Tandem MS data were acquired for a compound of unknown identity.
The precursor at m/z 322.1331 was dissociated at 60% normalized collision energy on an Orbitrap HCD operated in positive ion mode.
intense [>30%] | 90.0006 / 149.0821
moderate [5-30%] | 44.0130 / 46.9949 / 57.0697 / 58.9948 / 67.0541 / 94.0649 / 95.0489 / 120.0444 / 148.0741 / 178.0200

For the [M+H]+ case the neutral comes to 322.1331 - 1.0073 = 321.1258 Da.
Entry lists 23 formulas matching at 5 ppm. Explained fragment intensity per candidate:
C14H19N5O2S -0.4 ppm, 100%
C9H19F4N5OS +3.7 ppm, 60%
C13H23NO6S +3.8 ppm, 68%
C11H20FN5O3S -3.9 ppm, 100%
Tie-break: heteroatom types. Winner C14H19N5O2S (-0.4 ppm, RDBE 8); runner-up C11H20FN5O3S needs more element kinds.
Working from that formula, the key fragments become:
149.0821 C7H9N4+, loss of C7H11NO2S
148.0741 C7H8N4+, loss of C7H12NO2S
90.0006 C2H4NOS+, loss of C12H16N4O
58.9948 C2H3S+, loss of C12H17N5O2
57.0697 C4H9+, loss of C10H11N5O2S; butyl cation
Likely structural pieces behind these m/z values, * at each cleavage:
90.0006 *NC(=O)CS*
57.0697 *C(C)(C)C
Structure: COc1ccccc1-n1nnnc1SCC(=O)NC(C)(C)C (C14H19N5O2S).
